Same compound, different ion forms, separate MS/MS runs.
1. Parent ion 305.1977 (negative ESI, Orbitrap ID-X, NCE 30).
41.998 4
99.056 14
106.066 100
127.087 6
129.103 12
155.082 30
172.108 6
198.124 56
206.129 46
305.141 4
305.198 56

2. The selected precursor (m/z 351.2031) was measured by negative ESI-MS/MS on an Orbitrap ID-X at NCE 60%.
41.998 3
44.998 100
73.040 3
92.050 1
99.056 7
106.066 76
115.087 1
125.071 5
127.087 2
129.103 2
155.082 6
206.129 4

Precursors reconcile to 306.2050 from 305.1977 as [M-H]-; 306.2049 from 351.2031 as [M+HCOO]-.
Question: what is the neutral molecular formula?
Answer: C16H26N4O2
Question: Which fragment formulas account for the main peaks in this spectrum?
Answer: from the [M-H]- precursor, 206.129 C11H16N3O-; 198.124 C9H16N3O2-; 155.082 C7H11N2O2-; 106.066 C7H8N-; 99.056 C4H7N2O-
Question: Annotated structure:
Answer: CC(C)C(N)C(=O)NCC(=O)NCCN(C)c1ccccc1
